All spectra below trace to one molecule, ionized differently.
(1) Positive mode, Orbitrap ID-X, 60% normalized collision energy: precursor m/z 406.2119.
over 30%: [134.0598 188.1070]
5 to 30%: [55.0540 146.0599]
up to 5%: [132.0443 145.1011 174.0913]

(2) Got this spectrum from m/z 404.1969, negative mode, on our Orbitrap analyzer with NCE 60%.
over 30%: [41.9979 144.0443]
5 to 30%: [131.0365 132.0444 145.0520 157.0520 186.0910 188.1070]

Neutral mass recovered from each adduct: 405.2046 from 406.2119 as [M+H]+; 405.2042 from 404.1969 as [M-H]-.
FORMULA	C24H27N3O3
FRAGMENTS	from the [M+H]+ precursor, 188.1070 C12H14NO+; 146.0599 C9H8NO+; 134.0598 C8H8NO+; 55.0540 C4H7+
SMILES	COc1ccc2[nH]cc(CCNC(=O)C(C(C)C)N3Cc4ccccc4C3=O)c2c1
NAME	EiM08-27874
